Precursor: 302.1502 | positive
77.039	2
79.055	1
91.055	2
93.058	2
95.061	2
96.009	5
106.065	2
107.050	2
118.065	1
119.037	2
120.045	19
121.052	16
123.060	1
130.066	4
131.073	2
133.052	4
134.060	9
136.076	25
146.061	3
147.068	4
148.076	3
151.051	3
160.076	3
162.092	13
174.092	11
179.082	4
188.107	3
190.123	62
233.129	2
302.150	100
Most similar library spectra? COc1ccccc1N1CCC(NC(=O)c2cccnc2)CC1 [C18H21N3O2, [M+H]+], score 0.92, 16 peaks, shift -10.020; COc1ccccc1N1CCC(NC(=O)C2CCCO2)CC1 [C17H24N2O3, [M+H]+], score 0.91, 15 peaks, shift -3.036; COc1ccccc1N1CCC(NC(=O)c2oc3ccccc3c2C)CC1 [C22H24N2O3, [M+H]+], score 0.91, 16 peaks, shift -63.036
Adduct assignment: [M+H]+
Formula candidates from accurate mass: C16H19N3O3 (+0.9 ppm), C12H23F3NO2P (+3.6 ppm), C11H25FNO5P (-8.3 ppm), C11H25F2N3S2 (-9.5 ppm); 31 CHNOPSFCl formulas within 10 ppm
Q: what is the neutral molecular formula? C16H19N3O3
What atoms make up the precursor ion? C16H20N3O3+
Annotate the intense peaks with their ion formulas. 190.123 C12H16NO+, 136.076 C8H10NO+, 120.045 C7H6NO+
Top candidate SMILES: COc1ccccc1N1CCC(NC(=O)c2ccon2)CC1
Instrument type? Bruker timsTOF Pro 2
Energy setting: 20/40/60 eV combined
CCS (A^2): 168.6
